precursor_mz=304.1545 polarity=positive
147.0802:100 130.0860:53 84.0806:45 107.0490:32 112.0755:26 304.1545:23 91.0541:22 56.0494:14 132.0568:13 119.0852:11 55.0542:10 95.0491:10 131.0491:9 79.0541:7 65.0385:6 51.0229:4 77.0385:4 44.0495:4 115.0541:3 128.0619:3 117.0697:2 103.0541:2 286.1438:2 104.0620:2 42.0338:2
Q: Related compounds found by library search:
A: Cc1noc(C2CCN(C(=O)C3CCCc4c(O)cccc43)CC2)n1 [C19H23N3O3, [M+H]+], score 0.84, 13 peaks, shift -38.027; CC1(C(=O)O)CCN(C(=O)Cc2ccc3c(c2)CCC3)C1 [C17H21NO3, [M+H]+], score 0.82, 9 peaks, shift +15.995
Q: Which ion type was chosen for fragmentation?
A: [M+H]+
Q: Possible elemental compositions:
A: C9H23ClFN5O3 (-0.4 ppm), C17H21NO4 (+0.5 ppm), C14H22FNO5 (-3.2 ppm), C11H22N5O3P (+3.9 ppm), C12H21F4NO3 (+4.8 ppm); 12 CHNOPSFCl formulas within 5 ppm
Q: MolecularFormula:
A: C17H21NO4
Q: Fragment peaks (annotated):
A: 147.0802 C10H11O+; 132.0568 C9H8O+; 130.0860 C6H12NO2+; 112.0755 C6H10NO+; 107.0490 C7H7O+; 91.0541 C7H7+; 84.0806 C5H10N+; 56.0494 C3H6N+
Q: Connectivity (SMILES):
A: O=C(O)C1CCCN(C(=O)C2CCCc3c(O)cccc32)C1
Q: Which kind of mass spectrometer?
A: Orbitrap ID-X, MSn scans merged into one pseudo-MS2
Q: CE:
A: merged NCE 20/30/40/60
